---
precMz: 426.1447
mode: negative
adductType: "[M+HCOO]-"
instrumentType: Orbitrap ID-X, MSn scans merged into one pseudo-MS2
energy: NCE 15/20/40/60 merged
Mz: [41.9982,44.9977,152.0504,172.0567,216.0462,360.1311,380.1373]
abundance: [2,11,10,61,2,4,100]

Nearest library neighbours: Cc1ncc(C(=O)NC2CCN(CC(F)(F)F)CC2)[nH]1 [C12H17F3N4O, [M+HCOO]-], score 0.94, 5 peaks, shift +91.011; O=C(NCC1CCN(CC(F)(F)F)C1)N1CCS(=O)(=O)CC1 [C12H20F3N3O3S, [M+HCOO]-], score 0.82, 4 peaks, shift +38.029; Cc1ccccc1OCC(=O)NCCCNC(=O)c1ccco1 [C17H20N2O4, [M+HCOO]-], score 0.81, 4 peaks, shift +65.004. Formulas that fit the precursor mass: C19H19F4N3O (+0.2 ppm), C16H29ClNO5P (-1.8 ppm), C16H29ClFN3S2 (-2.8 ppm); 50 CHNOPSFCl formulas within 5 ppm. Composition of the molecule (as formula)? C19H19F4N3O. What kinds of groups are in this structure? amide, tertiary amine, benzene ring, pyridine, piperidine, trifluoromethyl, aryl fluoride. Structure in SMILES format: O=C(NC1CCN(CC(F)(F)F)CC1)c1ccc(-c2cccc(F)c2)nc1.
